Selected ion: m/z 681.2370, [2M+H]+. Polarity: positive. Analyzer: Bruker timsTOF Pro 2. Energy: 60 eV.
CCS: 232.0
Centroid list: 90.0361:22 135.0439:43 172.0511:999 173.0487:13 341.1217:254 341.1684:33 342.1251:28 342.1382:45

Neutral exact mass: 340.1147. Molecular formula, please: C15H15F3N4O2. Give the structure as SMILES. O=C(c1cccc(-c2ncn[nH]2)c1)N1CCCC(O)(C(F)(F)F)C1.
